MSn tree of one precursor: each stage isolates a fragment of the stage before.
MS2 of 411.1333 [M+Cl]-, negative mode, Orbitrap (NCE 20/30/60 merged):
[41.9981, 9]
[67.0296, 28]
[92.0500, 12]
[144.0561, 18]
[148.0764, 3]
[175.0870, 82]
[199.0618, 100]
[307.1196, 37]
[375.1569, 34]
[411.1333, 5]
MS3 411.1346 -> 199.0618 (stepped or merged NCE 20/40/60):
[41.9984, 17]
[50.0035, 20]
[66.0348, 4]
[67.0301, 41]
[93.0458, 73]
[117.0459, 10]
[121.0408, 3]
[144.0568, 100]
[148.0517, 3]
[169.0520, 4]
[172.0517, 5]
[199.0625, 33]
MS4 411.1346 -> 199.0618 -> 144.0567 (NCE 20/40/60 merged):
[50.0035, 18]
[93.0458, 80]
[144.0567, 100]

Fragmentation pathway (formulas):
C20H20ClN6O2- -(C10H13ClN2O)-> C10H7N4O- -(C2HNO)-> C8H6N3-
Top-ranked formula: C20H20N6O2
Top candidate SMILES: c1cnc(-n2ccnc2)c(CNC(=O)Nc2cccc(C(=O)NC3CC3)c2)c1
